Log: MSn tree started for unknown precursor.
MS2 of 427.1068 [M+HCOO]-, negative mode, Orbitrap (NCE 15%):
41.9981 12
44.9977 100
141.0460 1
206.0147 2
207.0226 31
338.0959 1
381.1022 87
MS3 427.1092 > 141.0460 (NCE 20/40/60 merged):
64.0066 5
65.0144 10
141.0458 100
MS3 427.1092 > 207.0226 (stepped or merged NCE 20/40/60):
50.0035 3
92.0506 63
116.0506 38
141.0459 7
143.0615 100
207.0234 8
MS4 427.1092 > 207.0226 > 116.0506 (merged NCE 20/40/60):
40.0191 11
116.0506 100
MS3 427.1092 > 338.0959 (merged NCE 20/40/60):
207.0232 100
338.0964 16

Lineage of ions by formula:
C20H19N4O5S- -(C11H14N2O5S)-> C9H5N2-
C20H19N4O5S- -(C11H12N2O3)-> C9H7N2O2S- -(CHNO2S)-> C8H6N-
C20H19N4O5S- -(C2H3NO3)-> C18H16N3O2S-
- Write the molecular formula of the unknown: C19H18N4O3S
- Structure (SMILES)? NC(=O)C1CCN(S(=O)(=O)c2cnn(-c3ccccc3)c2)c2ccccc21
